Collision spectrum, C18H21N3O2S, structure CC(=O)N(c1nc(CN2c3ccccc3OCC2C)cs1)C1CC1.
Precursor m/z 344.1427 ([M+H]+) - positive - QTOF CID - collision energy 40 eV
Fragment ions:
MZ = 100.0218, 113.0298, 119.0611, 120.0687, 125.0167, 126.0376, 128.0170, 136.0220, 149.0842, 153.0487, 155.0450, 162.0923, 167.0278, 186.0917, 195.0592, 302.1320
Int. = 12, 10, 14, 76, 3, 9, 44, 8, 3, 100, 6, 5, 3, 8, 15, 6
Collision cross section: 176.1
